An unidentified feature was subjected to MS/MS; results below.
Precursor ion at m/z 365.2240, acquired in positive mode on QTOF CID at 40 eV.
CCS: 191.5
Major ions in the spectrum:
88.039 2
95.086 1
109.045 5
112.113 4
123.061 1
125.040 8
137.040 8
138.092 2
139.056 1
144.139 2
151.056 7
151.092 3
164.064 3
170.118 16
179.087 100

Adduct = [M+H]+
Formula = C20H29FN2O3
Smiles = COCC1(C)CCN(C(=O)NC2CC(C)(C)Oc3cc(F)ccc32)CC1
